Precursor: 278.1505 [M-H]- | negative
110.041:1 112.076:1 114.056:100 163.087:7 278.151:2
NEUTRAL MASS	279.1583
FORMULA	C14H21N3O3
SMILES	Cc1nn(C)c(C)c1CCC(=O)N1CCCC1C(=O)O
INSTRUMENT	Orbitrap ID-X
COLLISION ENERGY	NCE 30%
